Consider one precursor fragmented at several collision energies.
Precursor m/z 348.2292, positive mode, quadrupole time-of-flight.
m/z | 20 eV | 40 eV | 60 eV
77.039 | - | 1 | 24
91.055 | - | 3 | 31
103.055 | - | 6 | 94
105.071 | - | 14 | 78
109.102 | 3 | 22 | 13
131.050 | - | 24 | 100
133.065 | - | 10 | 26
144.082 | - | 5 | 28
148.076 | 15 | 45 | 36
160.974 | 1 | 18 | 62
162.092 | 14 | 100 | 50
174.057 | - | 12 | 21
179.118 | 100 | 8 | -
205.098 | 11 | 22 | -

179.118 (C10H15N2O+) rules the low-energy spectrum, and 131.050 (C9H7O+) rules the high-energy one.
adduct: [M+H]+
fragments: 205.098 C11H13N2O2+; 179.118 C10H15N2O+; 174.057 C10H8NO2+; 162.092 C10H12NO+; 148.076 C9H10NO+; 144.082 C10H10N+; 133.065 C9H9O+; 131.050 C9H7O+
formula: C19H29N3O3
smiles: CNC(=O)c1cccc(CCNC(=O)NCC2CC(C)OC(C)C2)c1
name: 3-[2-({[(2,6-dimethyloxan-4-yl)methyl]carbamoyl}amino)ethyl]-N-methylbenzamide
